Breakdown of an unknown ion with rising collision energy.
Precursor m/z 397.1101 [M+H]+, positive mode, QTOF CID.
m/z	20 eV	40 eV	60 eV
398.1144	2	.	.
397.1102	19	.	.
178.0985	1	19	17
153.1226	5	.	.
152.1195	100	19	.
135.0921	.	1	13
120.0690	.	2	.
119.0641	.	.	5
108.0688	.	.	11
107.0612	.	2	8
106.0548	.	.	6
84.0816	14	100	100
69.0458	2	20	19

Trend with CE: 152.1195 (C8H14N3+) dominant early, 84.0816 (C5H10N+) dominant late.
- Assigned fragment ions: 152.1195 C8H14N3+, 135.0921 C8H11N2+, 108.0688 C6H8N2+, 84.0816 C5H10N+, 69.0458 C3H5N2+
- Identify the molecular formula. C17H21ClN4O3S
- Report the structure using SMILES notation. CS(=O)(=O)c1ccc(CNC(=O)N2CCCCC2c2ncc[nH]2)cc1Cl
